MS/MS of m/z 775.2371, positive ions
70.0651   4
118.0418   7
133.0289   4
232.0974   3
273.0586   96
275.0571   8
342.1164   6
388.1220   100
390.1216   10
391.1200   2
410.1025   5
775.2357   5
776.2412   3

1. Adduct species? [2M+H]+
2. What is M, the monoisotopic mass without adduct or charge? 387.1140
3. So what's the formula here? C20H21NO5S
4. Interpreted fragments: 388.1220 C20H22NO5S+, 342.1164 C19H20NO3S+, 273.0586 C15H13O3S+, 118.0418 C8H6O+, 70.0651 C4H8N+
5. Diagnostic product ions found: 70.0651 = pyrrolinium (proline/pyrrolidine immonium)
6. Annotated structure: Cc1ccc(S(=O)(=O)Cc2ccc(C(=O)N3CCCC3C(=O)O)cc2)cc1
7. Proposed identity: (2R)-1-{4-[(4-methylbenzenesulfonyl)methyl]benzoyl}pyrrolidine-2-carboxylic acid
8. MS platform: Bruker timsTOF Pro 2
9. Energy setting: stepped 20/40/60 eV
10. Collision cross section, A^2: 283.6
